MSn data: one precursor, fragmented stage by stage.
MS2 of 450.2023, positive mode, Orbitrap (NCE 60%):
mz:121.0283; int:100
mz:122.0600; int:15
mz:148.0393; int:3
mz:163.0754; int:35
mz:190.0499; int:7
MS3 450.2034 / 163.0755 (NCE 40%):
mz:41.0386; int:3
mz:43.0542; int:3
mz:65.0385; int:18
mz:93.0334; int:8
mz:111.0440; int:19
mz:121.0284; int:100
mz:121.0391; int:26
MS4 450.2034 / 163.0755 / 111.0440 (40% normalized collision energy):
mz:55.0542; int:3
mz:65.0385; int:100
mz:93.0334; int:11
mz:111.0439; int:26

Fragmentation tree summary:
C25H28N3O5+, minus C15H17N3O3 gives C10H11O2+, minus C4H4 gives C6H7O2+
ADDUCT: [M+H]+
FORMULA: C25H27N3O5
SMILES: CCCOc1ccc(C(O)=C2C(=O)C(=O)N(CCCn3ccnc3)C2c2ccc(C)o2)cc1
